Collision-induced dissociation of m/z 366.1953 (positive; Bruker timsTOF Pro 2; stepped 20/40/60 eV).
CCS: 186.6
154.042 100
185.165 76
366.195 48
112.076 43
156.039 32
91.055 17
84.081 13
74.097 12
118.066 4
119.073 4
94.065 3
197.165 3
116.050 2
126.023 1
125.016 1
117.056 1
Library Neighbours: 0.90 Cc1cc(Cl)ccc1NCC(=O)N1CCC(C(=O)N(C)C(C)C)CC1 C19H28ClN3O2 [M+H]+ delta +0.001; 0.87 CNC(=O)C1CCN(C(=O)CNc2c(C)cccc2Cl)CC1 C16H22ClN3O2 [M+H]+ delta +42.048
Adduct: [M+H]+
Formula: C19H28ClN3O2
Fragments: 185.165 C10H21N2O+; 154.042 C8H9ClN+; 112.076 C6H10NO+; 91.055 C7H7+; 84.081 C5H10N+
Smiles: Cc1ccc(Cl)c(NCC(=O)N2CCC(C(=O)N(C)C(C)C)CC2)c1
